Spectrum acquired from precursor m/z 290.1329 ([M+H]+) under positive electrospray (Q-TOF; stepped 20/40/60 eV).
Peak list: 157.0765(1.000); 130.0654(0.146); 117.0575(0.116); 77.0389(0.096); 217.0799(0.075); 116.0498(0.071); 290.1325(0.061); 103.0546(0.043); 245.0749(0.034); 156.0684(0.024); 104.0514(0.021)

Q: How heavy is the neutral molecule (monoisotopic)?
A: 289.1249
Q: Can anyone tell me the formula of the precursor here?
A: C15H20N3OS+
Q: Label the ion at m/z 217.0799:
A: C12H13N2S+
Q: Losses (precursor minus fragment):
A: C2H7N (dimethylamine or ethylamine) to 245.0749
Q: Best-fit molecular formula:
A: C15H19N3OS
Q: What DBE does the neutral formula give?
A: 8
Q: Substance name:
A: N,N-dimethyl-2-{[(1-phenyl-1H-pyrazol-3-yl)methyl]sulfanyl}propanamide
Q: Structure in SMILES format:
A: CC(SCc1ccn(-c2ccccc2)n1)C(=O)N(C)C
